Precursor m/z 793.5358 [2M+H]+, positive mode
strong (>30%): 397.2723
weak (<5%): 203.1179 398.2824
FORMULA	C22H32N6O
FRAGMENTS	397.2723 C22H33N6O+
SMILES	CCC(NC(=O)C1CCN(c2ccc(C)cn2)CC1)c1nnc2n1CCCCC2
INSTRUMENT	Bruker timsTOF Pro 2
COLLISION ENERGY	40 eV
CCS	274.5
